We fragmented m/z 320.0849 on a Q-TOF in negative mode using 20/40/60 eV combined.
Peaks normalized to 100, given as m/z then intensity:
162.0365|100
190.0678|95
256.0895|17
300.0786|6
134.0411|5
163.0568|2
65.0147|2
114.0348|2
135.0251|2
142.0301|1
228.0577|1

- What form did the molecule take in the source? [M-H]-
- What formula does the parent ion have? C15H12F2N3O3-
- Loss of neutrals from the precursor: FH (hydrogen fluoride) to 300.0786
- What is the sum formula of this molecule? C15H13F2N3O3
- Structure, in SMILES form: C(=O)(O)c1cc(NC(=O)C2(c3c(F)cccc3F)CCC2)n[nH]1
- Identified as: 3-[1-(2,6-difluorophenyl)cyclobutaneamido]-1H-pyrazole-5-carboxylic acid
